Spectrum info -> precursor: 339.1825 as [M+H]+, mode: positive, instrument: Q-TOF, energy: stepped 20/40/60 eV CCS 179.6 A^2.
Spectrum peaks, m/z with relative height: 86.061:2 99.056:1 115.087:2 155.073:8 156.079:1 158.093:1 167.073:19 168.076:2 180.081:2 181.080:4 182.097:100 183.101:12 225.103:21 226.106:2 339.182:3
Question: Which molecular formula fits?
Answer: C19H22N4O2
Question: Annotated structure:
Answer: CC(NC(=O)N1CCNC(=O)CC1)c1ccc(-c2cccnc2)cc1
